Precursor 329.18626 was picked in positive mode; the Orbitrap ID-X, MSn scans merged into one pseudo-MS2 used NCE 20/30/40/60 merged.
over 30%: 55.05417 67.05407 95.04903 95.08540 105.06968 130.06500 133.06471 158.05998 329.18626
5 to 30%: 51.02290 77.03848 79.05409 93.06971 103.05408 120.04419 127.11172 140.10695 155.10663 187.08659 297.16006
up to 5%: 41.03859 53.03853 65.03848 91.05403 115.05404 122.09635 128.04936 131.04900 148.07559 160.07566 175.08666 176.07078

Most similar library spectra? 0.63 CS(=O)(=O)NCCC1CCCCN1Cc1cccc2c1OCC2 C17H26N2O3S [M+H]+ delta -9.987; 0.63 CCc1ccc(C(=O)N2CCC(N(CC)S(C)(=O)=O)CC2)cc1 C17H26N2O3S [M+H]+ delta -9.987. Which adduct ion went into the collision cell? [M+H]+. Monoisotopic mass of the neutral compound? 328.1787. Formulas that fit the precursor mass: C19H24N2O3 (+0.9 ppm), C16H28ClF3O (+2.8 ppm), C16H31ClF2S (-4.0 ppm), C18H29ClO3 (-4.7 ppm), C14H24F4N2O2 (+4.9 ppm); 20 CHNOPSFCl formulas within 5 ppm. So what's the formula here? C19H24N2O3. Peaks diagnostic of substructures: 77.03848 = phenyl. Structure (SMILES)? COCCC1(c2nc(C3CCOc4ccccc43)no2)CCCC1.
